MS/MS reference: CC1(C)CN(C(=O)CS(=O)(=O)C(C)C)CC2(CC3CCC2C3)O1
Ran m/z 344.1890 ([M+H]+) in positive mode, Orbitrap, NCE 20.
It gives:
abundant [30-100%] at m/z 326.1787; 344.1889.
less abundant [5-30%] at m/z 79.0542; 107.0855; 161.1325; 178.1592; 220.1005.
low abundance [0-5%] at m/z 219.1625.
